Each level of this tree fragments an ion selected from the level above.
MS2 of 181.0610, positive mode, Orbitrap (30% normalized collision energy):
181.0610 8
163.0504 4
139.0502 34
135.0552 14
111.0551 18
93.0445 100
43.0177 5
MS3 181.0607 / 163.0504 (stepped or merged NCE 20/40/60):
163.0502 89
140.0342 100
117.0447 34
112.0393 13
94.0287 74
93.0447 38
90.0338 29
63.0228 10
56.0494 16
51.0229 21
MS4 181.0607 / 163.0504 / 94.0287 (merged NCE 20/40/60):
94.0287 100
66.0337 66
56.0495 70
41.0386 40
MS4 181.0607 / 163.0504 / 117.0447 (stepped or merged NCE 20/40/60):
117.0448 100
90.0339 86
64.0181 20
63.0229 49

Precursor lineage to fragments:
C8H9N2O3+, minus H2O gives C8H7N2O2+, minus C3H3NO gives C5H4NO+
C8H9N2O3+, minus H2O gives C8H7N2O2+, minus CH2O2 gives C7H5N2+
{"adduct": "[M+H]+", "formula": "C8H8N2O3", "name": "6-Acetamidopicolinic acid", "smiles": "CC(=O)Nc1cccc(C(=O)O)n1"}
